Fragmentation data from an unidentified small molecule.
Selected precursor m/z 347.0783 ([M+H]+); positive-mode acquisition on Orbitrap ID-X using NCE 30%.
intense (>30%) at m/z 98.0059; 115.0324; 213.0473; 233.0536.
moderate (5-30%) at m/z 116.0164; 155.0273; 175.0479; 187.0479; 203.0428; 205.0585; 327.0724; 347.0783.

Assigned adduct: [M+H]+. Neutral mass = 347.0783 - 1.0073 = 346.0710 Da.
Formula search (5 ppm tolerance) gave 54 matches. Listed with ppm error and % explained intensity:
C13H13F3N4O2S -0.3 ppm, 100%
C14H17F2N2O2PS -1.8 ppm, 100%
C8H14ClF3N8S +2.2 ppm, 96%
C9H20FN4O3PS2 +3.4 ppm, 100%
Parsimony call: C13H13F3N4O2S (-0.3 ppm, RDBE 8) beats C14H17F2N2O2PS, which covers the fragments equally but needs more heteroatom kinds.
Fragment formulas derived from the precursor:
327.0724 C13H13F2N4O2S+, loss of hydrogen fluoride (FH)
233.0536 C9H8F3N2O2+, loss of C4H6N2S
213.0473 C9H7F2N2O2+, loss of C4H7FN2S
205.0585 C8H8F3N2O+, loss of C5H6N2OS
203.0428 C8H6F3N2O+, loss of C5H8N2OS
175.0479 C7H6F3N2+, loss of C6H8N2O2S
155.0273 C6H7N2OS+, loss of C7H7F3N2O
115.0324 C4H7N2S+, loss of C9H7F3N2O2
98.0059 C4H4NS+, loss of C9H10F3N3O2
Observed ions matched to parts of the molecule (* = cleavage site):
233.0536 *C(=O)Cn1nc(C(F)(F)F)c2c1CCOC2
205.0585 *Cn1nc(C(F)(F)F)c2c1CCOC2
203.0428 *Cn1nc(C(F)(F)F)c2c1CCOC2
155.0273 *CC(=O)NCc1nccs1
Conclusion: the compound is O=C(Cn1nc(C(F)(F)F)c2c1CCOC2)NCc1nccs1, formula C13H13F3N4O2S.
